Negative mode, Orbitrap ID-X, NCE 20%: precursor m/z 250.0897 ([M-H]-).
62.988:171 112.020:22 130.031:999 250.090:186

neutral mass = 251.0969
candidate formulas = C10H15F2NO4 (+0.2 ppm), C8H18ClN5S (-0.7 ppm), C13H17NO2S (-4.1 ppm), C13H14FNO3 (+4.8 ppm); 5 CHNOPSFCl formulas within 5 ppm
formula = C10H15F2NO4
fragments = 130.031 C5H5FNO2-
rdbe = 3
smiles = FC(F)C1(C(=O)O)CN(C(=O)OC(C)(C)C)C1
